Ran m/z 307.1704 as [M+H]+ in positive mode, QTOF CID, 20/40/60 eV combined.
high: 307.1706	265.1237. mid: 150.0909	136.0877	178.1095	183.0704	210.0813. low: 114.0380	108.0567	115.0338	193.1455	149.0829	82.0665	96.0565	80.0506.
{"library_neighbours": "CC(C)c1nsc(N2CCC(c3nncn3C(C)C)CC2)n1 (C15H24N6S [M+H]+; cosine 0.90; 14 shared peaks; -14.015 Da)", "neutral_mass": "306.1627", "formula": "C14H22N6S", "fragments": "265.1237 C11H17N6S+, 150.0909 C7H10N4+, 136.0877 C7H10N3+, 115.0338 C4H7N2S+, 108.0567 C5H6N3+", "smiles": "CCc1nsc(N2CCC(c3nncn3C(C)C)CC2)n1"}
